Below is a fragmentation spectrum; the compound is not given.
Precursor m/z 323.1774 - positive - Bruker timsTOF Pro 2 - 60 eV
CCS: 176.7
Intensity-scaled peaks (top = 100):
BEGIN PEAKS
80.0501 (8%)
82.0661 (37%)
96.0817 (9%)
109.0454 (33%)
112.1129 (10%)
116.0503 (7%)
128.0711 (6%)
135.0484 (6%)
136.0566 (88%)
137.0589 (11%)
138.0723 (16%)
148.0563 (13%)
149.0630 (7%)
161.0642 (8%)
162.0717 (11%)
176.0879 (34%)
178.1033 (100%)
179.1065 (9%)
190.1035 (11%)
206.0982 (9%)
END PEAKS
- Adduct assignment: [M+H]+
- What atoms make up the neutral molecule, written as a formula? C17H23FN2O3
- functional_groups: carboxylic acid; lactam; tertiary amine; benzene ring; aryl fluoride
- SMILES: CCCN(CC(=O)O)C1CCCN(c2cc(C)ccc2F)C1=O
